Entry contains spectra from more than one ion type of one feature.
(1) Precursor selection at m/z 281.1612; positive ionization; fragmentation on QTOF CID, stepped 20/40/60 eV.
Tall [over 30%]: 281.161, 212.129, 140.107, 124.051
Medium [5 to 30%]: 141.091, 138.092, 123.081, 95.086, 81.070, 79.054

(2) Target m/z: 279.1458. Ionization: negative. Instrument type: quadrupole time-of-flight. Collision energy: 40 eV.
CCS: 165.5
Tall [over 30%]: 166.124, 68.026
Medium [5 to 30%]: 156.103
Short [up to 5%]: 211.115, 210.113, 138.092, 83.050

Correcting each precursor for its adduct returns 280.1539 from 281.1612 as [M+H]+, 280.1531 from 279.1458 as [M-H]-.
1. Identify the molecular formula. C13H20N4O3
2. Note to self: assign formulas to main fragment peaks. from the [M+H]+ precursor, 212.129 C11H18NO3+; 140.107 C8H14NO+; 124.051 C5H6N3O+; 95.086 C7H11+; 81.070 C6H9+
3. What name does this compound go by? 3-{1-[3-(1H-1,2,4-triazol-1-yl)propanoyl]piperidin-2-yl}propanoic acid
4. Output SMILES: O=C(O)CCC1CCCCN1C(=O)CCn1cncn1
